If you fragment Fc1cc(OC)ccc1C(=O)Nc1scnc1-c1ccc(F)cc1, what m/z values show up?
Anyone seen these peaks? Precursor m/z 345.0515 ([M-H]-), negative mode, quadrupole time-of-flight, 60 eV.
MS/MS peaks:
105.0341 <100> | 159.0364 <87> | 75.0240 <55> | 192.0160 <46> | 110.0172 <36> | 165.0060 <30> | 191.0090 <30> | 90.0113 <20> | 125.0411 <20> | 95.0300 <6> | 235.0672 <5> | 179.0429 <4> | 209.0488 <4> | 106.9956 <3> | 91.0190 <3> | 89.0026 <2> | 233.0506 <2> | 190.0008 <2>
CCS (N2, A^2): 176.6
